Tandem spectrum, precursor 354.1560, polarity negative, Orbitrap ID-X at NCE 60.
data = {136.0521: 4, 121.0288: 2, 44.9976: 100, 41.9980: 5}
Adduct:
[M+HCOO]-
Neutral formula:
C16H23NO5
Q: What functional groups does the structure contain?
amide; alcohol; methoxy; benzene ring
Q: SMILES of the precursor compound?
COc1ccc(CC(=O)NCC2(O)CCOCC2)cc1OC
